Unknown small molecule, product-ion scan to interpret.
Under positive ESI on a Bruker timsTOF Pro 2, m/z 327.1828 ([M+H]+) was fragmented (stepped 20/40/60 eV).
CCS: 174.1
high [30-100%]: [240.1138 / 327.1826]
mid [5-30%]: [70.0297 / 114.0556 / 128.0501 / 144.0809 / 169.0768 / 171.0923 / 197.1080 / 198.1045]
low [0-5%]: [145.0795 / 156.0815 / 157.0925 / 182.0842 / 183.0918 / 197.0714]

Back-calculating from [M+H]+, 327.1828 - 1.0073 yields a neutral mass of 326.1755 Da.
We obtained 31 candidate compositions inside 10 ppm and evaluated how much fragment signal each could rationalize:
C9H24FN8O2P +3.5 ppm, 85%
C18H22N4O2 +3.8 ppm, 90%
C10H26N6O4S +5.8 ppm, 69%
C11H19FN10O +8.6 ppm, 74%
Fragments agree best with C18H22N4O2, which has 10 rings plus double bonds and a +3.8 ppm error.
Interpreting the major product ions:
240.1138 C14H14N3O+, loss of morpholine (C4H9NO)
197.1080 C13H13N2+, loss of C5H10N2O2
171.0923 C11H11N2+, loss of C7H12N2O2
169.0768 C11H9N2+, loss of C7H14N2O2
128.0501 C9H6N+, loss of C9H17N3O2
114.0556 C5H8NO2+, loss of C13H15N3
70.0297 C3H4NO+, loss of C15H19N3O
Fragment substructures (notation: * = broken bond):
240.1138 *C(=O)N1CCN(c2ccc3ccccc3n2)CC1
197.1080 *CCN(CC*)c1ccc2ccccc2n1
128.0501 *c1ccc2ccccc2n1
114.0556 *C(=O)N1CCOCC1
Identified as O=C(N1CCOCC1)N1CCN(c2ccc3ccccc3n2)CC1 (molecular formula C18H22N4O2).
